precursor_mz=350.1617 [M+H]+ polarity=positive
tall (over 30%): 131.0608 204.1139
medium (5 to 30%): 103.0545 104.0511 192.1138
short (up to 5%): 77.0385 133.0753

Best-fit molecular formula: C19H19N5O2
Characteristic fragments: 77.0385 = phenyl
Structure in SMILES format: O=C(Cn1ncc2ccccc21)Nc1cccc(N2CCCNC2=O)c1
Which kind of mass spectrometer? Bruker timsTOF Pro 2
Energy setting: 40 eV
Collision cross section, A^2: 175.1
